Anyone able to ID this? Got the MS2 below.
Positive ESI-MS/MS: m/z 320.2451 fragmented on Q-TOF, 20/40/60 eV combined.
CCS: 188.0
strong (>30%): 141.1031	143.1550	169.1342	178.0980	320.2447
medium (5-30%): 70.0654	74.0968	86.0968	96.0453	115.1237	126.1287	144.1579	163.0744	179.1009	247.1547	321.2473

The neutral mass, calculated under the [M+H]+ assumption, is 320.2451 - 1.0073 = 319.2378 Da.
Within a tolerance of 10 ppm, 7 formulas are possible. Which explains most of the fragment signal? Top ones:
C14H30FN5O2 -1.7 ppm, 58%
C17H29N5O +1.9 ppm, 89%
C15H34N3O2P -3.3 ppm, 58%
C16H34ClN3O -3.8 ppm, 42%
C14H33N5OS -8.6 ppm, 58%
Highest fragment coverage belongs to C17H29N5O, which deviates by +1.9 ppm and has RDBE 6.
Going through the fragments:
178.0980 C9H12N3O+, loss of C8H18N2
169.1342 C9H17N2O+, loss of C8H13N3
163.0744 C8H9N3O+, loss of C9H21N2
143.1550 C8H19N2+, loss of C9H11N3O
141.1031 C7H13N2O+, loss of C10H17N3
126.1287 C8H16N+, loss of C9H14N4O
115.1237 C6H15N2+, loss of C11H15N3O
86.0968 C5H12N+, loss of C12H18N4O
70.0654 C4H8N+, loss of C13H22N4O; pyrrolinium (proline/pyrrolidine immonium)
Structure: CCN(CC)C1CCN(C(=O)Nc2cnc(C(C)(C)C)nc2)C1 (C17H29N5O).
